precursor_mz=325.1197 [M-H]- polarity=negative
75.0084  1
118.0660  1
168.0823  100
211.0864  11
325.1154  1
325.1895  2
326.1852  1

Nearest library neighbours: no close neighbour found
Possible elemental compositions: C18H18N2O4 (+1.0 ppm), C15H25ClF2OS (-4.0 ppm), C11H23FN4O2S2 (+7.1 ppm); 56 CHNOPSFCl formulas within 10 ppm
What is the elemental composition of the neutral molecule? C18H18N2O4
Candidate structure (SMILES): C1(NC(=O)c2ccc(-c3ccccc3)nc2C)CCOC1C(=O)O
Instrument: Bruker timsTOF Pro 2
Collision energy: 40 eV
CCS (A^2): 186.2
